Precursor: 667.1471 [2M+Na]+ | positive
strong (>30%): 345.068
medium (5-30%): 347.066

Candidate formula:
C15H15FN2O3S
Which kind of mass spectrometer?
Bruker timsTOF Pro 2
CE:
20 eV
CCS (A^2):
238.8
